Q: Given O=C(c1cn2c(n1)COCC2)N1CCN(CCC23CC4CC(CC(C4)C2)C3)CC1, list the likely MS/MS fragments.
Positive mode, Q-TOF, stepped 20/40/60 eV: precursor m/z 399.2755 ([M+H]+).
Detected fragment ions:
peakList <- data.frame(moz = c(107.025, 150.067, 151.051, 194.093, 220.109, 356.235, 399.277),
  intensity = c(49, 50, 395, 368, 78, 136, 1000))
